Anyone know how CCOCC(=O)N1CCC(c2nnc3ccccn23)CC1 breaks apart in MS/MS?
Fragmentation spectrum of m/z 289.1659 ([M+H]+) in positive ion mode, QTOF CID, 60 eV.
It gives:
78.035 273
80.050 285
81.058 225
82.066 331
93.046 881
94.066 323
96.082 999
120.057 484
132.057 112
146.072 354
157.065 128
158.072 361
160.088 98
170.072 122
172.088 217
186.103 194
Ion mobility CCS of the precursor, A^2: 162.8
